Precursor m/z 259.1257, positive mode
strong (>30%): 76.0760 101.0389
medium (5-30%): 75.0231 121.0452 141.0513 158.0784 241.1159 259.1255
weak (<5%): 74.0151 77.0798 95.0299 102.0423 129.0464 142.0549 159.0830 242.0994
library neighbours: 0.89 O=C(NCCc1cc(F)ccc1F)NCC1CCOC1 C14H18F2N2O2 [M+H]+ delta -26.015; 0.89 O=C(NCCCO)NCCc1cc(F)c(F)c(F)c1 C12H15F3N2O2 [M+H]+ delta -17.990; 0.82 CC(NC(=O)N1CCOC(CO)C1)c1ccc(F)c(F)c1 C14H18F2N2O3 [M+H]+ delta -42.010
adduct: [M+H]+
formula: C12H16F2N2O2
fragments: 141.0513 C8H7F2+, 101.0389 C8H5+, 76.0760 C3H10NO+
smiles: N(CCc1cc(F)ccc1F)C(=O)NCCCO
instrument: Bruker timsTOF Pro 2
collision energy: 20/40/60 eV combined
ccs: 154.3
